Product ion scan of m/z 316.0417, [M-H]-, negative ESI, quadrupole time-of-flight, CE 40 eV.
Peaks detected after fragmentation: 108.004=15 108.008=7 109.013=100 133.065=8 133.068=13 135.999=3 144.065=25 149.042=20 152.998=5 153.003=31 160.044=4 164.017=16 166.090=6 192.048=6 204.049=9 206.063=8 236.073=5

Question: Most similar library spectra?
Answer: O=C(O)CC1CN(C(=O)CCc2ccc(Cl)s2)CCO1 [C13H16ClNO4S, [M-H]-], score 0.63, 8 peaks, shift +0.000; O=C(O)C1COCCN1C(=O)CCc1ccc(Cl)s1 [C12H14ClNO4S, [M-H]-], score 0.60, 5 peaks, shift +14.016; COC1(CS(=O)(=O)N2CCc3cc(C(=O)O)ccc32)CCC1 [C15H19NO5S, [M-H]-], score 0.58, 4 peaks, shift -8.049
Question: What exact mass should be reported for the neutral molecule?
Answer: 317.0489
Question: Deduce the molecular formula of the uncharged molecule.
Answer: C13H16ClNO4S
Question: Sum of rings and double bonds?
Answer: 6
Question: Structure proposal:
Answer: CC(C(=O)N1CCOC(CC(=O)O)C1)c1ccc(Cl)s1
